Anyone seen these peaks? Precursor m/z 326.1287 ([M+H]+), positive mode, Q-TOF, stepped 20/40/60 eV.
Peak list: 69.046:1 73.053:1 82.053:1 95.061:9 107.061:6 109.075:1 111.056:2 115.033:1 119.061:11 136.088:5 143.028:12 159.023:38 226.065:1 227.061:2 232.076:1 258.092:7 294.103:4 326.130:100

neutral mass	325.1209
formula	C13H19N5O3S
rdbe	7
groups	methoxy; sulfonamide; pyrrolidine; imidazole; pyrazole
smiles	COC1CC(c2ncc[nH]2)N(S(=O)(=O)c2cn(C)nc2C)C1
